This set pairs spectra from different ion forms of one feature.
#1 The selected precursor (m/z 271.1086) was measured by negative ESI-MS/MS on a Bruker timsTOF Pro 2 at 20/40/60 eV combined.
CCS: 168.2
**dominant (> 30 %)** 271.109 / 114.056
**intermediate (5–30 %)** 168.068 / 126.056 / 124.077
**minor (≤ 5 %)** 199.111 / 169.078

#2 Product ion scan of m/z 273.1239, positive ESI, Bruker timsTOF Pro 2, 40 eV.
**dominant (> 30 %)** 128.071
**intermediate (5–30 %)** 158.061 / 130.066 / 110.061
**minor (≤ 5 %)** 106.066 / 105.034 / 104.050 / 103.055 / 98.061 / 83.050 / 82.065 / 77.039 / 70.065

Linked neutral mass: 272.1159 from 271.1086 as [M-H]-; 272.1166 from 273.1239 as [M+H]+
What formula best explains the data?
C15H16N2O3
Annotated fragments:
from the [M+H]+ precursor, 158.061 C10H8NO+; 130.066 C9H8N+; 128.071 C6H10NO2+; 110.061 C6H8NO+; 82.065 C5H8N+
Proposed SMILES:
O=C(O)C1CCN(Cc2cc(-c3ccccc3)no2)C1
